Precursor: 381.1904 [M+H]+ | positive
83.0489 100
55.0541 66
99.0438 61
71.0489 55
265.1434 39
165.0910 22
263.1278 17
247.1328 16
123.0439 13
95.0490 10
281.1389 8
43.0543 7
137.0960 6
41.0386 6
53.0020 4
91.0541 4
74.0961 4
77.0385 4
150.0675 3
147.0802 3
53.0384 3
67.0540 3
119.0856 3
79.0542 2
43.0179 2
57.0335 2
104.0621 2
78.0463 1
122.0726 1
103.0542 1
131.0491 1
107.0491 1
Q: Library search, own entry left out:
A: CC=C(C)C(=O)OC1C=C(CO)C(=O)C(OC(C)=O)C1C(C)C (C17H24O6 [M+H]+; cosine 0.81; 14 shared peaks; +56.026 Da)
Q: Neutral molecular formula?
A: C20H28O7
Q: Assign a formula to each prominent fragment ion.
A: 265.1434 C15H21O4+; 99.0438 C5H7O2+; 83.0489 C5H7O+; 71.0489 C4H7O+; 55.0541 C4H7+
Q: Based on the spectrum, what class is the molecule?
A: Monoterpenoids
Q: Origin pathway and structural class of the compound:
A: Terpenoids > Sesquiterpenoids > Germacrane sesquiterpenoids
Q: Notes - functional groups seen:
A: ester; ketone; alcohol
Q: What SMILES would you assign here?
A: CC=C(C)C(=O)OC1C=C(CO)C(=O)C(OC(=O)C(C)=CCO)C1C(C)C
Q: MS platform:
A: Orbitrap ID-X, MSn scans merged into one pseudo-MS2
Q: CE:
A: NCE 15/20/40/60 merged
